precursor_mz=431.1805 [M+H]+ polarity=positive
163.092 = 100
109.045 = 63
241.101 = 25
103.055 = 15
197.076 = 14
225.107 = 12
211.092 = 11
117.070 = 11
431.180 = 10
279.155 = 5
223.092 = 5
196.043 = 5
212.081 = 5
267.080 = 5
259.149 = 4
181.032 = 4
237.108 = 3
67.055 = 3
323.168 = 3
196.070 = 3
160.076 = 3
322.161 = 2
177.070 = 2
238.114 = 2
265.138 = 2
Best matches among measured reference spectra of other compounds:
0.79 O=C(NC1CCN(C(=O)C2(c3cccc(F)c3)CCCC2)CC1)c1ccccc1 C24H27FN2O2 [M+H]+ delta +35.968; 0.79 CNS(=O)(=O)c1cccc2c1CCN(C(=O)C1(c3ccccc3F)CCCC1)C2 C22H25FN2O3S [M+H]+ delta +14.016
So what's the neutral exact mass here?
430.1726
Candidate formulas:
C18H30F3O6P (0.0 ppm), C23H27FN2O3S (+1.4 ppm), C21H32FO4PS (-2.5 ppm), C23H27F5S (-5.0 ppm); 175 CHNOPSFCl formulas within 10 ppm
Neutral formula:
C23H27FN2O3S
Peak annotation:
196.043 C9H10NO2S+, 163.092 C11H12F+, 117.070 C9H9+, 109.045 C7H6F+, 103.055 C8H7+
Key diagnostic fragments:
109.045 = fluorobenzyl
What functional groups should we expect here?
amide, sulfonamide, benzene ring, aryl fluoride
Molecular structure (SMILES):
CN(C)S(=O)(=O)c1cccc2c1CCN(C(=O)C1(c3cccc(F)c3)CCCC1)C2
MS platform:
Bruker timsTOF Pro 2
Collision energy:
40 eV
Collision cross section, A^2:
198.6
